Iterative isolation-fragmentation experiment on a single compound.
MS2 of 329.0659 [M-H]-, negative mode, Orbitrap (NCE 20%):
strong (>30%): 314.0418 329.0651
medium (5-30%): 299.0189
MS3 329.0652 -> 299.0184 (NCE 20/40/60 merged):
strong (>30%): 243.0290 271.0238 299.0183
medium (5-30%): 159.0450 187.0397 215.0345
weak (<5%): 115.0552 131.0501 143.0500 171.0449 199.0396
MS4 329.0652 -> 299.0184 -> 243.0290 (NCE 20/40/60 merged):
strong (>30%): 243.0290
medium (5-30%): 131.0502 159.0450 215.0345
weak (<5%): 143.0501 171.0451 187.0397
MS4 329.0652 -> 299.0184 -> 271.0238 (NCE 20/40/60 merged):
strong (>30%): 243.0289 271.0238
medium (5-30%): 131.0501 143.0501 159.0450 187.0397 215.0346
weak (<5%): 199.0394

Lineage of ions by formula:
C17H13O7- -(C2H6)-> C15H7O7- -(C2O2)-> C13H7O5-
C17H13O7- -(C2H6)-> C15H7O7- -(CO)-> C14H7O6-
Formula	C17H14O7
Class	Benzenoids > Anthracenes > Anthraquinones
Smiles	COc1c(O)cc2c(c1O)C(=O)c1c(cc(C)c(O)c1OC)C2=O
Name	Aurantio-obtusin
Reported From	Senna tora, Senna obtusifolia
